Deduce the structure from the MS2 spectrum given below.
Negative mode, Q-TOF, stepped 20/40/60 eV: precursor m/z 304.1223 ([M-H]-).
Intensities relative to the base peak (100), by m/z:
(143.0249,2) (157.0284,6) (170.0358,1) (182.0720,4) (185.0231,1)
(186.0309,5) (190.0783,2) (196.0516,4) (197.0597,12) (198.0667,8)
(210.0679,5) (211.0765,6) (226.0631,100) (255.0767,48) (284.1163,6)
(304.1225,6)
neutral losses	FH (hydrogen fluoride) to 284.1163
formula	C14H16FN5O2
rdbe	9
smiles	O(CC)CC(=O)Nc1cc(-n2nnnc2C2CC2)ccc1F
name	N-[5-(5-cyclopropyl-1H-1,2,3,4-tetrazol-1-yl)-2-fluorophenyl]-2-ethoxyacetamide
